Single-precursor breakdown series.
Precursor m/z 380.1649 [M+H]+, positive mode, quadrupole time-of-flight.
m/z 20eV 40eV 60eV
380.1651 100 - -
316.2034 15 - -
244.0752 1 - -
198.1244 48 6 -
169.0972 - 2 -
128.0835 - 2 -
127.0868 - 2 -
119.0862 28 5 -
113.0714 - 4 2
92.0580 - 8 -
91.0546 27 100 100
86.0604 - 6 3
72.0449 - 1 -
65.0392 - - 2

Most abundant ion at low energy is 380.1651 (C18H26N3O4S+); at high energy it is 91.0546 (C7H7+).
formula	C18H25N3O4S
smiles	CC(C)c1nnc(C2CN(S(=O)(=O)CC(C)c3ccccc3)CCO2)o1
